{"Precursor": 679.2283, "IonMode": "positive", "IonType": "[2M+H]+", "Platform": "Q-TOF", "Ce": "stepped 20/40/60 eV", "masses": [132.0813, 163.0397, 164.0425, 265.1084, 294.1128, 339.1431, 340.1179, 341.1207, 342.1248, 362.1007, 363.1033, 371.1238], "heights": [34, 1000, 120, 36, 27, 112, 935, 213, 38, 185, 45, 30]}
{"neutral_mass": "339.1107", "precursor_ion": "C38H35N2O10+", "fragments": "340.1179 C19H18NO5+, 163.0397 C9H7O3+, 132.0813 C9H10N+", "formula": "C19H17NO5", "rdbe": "12", "groups": "carboxylic acid; amide; benzene ring", "smiles": "O=C(O)C1CN(C(=O)c2ccc3c(c2)OCCO3)Cc2ccccc21"}
